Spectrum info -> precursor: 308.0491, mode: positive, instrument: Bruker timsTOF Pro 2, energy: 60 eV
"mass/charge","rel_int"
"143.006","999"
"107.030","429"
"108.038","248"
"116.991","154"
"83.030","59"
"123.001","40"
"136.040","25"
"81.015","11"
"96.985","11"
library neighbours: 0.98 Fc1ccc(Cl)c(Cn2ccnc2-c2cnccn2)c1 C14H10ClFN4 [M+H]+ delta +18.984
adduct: [M+H]+
neutral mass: 307.0411
formula: C15H11ClFNO3
fragments: 143.006 C7H5ClF+, 108.038 C7H5F+, 107.030 C7H4F+
groups: lactam, benzene ring, aryl fluoride, aryl chloride
smiles: c1(OCc2cccc(F)c2Cl)cccc2c1NC(=O)CO2
